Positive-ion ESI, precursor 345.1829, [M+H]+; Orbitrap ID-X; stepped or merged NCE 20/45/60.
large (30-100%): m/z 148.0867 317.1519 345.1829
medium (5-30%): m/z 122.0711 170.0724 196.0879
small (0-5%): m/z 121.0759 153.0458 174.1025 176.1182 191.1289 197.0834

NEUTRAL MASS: 344.1761
PRECURSOR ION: C17H22FN6O+
FRAGMENTS: 317.1519 C15H18FN6O+, 196.0879 C9H11FN3O+, 170.0724 C7H9FN3O+, 148.0867 C8H10N3+, 122.0711 C6H8N3+
NEUTRAL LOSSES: C2H4 (ethylene) to 317.1519
FORMULA: C17H21FN6O
RDBE: 10
GROUPS: aniline nitrogen, piperazine, pyrimidine, aryl fluoride
SMILES: Cc1nc(N2CCN(c3cc(C4CCC4)ncn3)CC2)[nH]c(=O)c1F
